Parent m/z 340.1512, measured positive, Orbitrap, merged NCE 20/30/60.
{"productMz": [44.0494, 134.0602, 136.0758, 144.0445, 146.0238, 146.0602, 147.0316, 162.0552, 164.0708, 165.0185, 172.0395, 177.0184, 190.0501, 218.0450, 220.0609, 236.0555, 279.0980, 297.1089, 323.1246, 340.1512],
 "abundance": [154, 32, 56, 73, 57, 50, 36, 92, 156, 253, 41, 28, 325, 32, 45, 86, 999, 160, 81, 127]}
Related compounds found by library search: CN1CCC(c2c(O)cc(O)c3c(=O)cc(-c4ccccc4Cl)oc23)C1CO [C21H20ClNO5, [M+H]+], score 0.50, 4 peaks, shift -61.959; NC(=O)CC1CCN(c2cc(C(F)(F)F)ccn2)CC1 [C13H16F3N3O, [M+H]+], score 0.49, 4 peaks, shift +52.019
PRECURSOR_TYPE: [M+H]+
Formula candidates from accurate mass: C12H22FN3O7 (-0.8 ppm), C15H21N3O6 (+2.6 ppm), C13H23F6NS (-4.8 ppm); 25 CHNOPSFCl formulas within 5 ppm
Composition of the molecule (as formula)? C15H21N3O6
Class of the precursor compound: Benzoic acids and derivatives
Structure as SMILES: O=C(NCCO)c1cc(C(=O)NCCO)cc(C(=O)NCCO)c1
Identify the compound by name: LM 22A4
